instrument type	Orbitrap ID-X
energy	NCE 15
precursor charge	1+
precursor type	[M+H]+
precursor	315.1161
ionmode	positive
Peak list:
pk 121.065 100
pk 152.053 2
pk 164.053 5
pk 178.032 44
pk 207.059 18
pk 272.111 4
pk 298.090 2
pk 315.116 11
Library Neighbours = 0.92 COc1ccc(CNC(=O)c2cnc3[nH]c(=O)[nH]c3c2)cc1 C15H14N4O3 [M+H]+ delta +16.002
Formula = C17H18N2O2S
Fragments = 207.059 C10H11N2OS+, 178.032 C9H8NOS+, 121.065 C8H9O+
Name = 4-ETHYL-N-[(2-METHOXYPHENYL)METHYL]-4H-THIENO[3,2-B]PYRROLE-5-CARBOXAMIDE
Smiles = CCn1c(C(=O)NCc2ccccc2OC)cc2sccc21
